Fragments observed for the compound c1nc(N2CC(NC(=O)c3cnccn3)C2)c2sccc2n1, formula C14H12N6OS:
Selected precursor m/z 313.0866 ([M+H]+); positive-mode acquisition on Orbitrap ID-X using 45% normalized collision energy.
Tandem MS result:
{"mzs": [56.0494, 97.0395, 125.0344, 135.0010, 150.0660, 152.0275, 162.0661, 164.0275, 165.0355, 190.0432, 233.0492, 313.0862], "intensities": [11, 10, 13, 7, 7, 10, 18, 62, 12, 100, 55, 11]}
